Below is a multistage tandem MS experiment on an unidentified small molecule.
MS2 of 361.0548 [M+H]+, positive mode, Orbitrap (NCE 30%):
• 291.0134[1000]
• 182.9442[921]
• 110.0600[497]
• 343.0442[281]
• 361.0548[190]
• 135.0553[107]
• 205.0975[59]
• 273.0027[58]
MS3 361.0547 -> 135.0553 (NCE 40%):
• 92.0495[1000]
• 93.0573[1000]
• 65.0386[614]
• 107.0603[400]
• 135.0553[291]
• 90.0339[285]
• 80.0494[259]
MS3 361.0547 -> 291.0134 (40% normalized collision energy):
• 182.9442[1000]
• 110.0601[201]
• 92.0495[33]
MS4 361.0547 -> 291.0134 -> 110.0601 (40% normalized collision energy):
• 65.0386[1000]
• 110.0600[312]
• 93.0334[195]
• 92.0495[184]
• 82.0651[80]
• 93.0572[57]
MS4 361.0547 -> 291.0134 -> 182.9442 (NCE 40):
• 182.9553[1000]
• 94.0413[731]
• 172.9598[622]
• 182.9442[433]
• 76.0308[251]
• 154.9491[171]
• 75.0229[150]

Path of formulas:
C17H18BrN2O2+ -(C10H11BrO)-> C7H7N2O+
C17H18BrN2O2+ -(C4H6O)-> C13H12BrN2O+ -(C6H8N2)-> C7H4BrO+
1. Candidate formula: C17H17BrN2O2
2. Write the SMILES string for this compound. CCCC(=O)Nc1cccc(NC(=O)c2ccccc2Br)c1
